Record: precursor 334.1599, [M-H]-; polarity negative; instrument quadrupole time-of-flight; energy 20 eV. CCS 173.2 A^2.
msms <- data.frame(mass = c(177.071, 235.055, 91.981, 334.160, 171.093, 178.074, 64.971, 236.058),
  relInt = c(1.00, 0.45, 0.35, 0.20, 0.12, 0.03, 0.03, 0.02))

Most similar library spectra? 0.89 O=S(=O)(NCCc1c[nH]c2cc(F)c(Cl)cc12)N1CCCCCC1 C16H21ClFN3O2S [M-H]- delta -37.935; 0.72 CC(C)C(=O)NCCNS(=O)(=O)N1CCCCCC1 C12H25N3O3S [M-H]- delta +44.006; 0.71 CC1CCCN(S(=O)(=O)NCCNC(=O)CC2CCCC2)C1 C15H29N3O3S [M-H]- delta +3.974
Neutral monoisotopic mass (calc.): 335.1667
Candidate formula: C17H25N3O2S
Which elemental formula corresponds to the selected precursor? C17H24N3O2S-
Label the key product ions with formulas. 235.055 C11H11N2O2S-, 171.093 C11H11N2-, 91.981 CH2NO2S-
Q: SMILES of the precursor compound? Cc1cccc2[nH]cc(CCNS(=O)(=O)N(C)C(C)C3CC3)c12
